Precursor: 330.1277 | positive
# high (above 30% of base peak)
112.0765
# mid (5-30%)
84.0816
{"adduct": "[M+H]+", "formula": "C17H19N3O2S", "fragments": "112.0765 C6H10NO+, 84.0816 C5H10N+", "groups": "lactam, thioether, benzene ring, pyrimidine", "name": "5-methyl-2-{[2-(2-oxopyrrolidin-1-yl)ethyl]sulfanyl}-6-phenyl-1,4-dihydropyrimidin-4-one", "smiles": "Cc1c(-c2ccccc2)[nH]c(SCCN2CCCC2=O)nc1=O", "instrument": "Bruker timsTOF Pro 2", "collision_energy": "40 eV", "ccs": "174.9"}
